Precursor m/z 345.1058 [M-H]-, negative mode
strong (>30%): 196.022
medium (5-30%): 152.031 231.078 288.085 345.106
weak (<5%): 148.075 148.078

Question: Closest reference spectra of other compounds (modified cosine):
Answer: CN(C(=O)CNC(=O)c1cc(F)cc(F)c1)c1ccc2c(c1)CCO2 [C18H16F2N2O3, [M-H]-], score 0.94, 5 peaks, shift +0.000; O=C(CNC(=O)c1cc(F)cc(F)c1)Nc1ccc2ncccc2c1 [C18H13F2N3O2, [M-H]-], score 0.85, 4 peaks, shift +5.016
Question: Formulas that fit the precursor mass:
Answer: C18H16F2N2O3 (+0.5 ppm), C8H23ClN8OS2 (+1.7 ppm), C10H15FN8O5 (-5.4 ppm); 89 CHNOPSFCl formulas within 10 ppm
Question: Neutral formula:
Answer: C18H16F2N2O3
Question: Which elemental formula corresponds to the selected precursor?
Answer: C18H15F2N2O3-
Question: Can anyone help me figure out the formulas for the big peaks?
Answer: 288.085 C16H12F2NO2-; 231.078 C12H11N2O3-; 196.022 C9H4F2NO2-
Question: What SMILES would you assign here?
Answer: CN(C(=O)CNC(=O)c1ccc(F)c(F)c1)c1ccc2c(c1)CCO2
Question: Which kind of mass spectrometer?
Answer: Bruker timsTOF Pro 2
Question: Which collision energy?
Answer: 20 eV
Question: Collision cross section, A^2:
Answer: 174.6
